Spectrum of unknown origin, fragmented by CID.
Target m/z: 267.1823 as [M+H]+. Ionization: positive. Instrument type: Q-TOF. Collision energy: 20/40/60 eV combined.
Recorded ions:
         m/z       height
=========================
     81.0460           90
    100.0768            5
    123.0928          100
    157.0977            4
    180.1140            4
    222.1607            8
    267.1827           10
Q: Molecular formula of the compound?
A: C13H22N4O2
Q: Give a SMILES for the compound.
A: COC1CC(C(N)=O)N(Cc2ccnn2C(C)C)C1
Q: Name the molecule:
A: (2S,4S)-4-methoxy-1-{[1-(propan-2-yl)-1H-pyrazol-5-yl]methyl}pyrrolidine-2-carboxamide
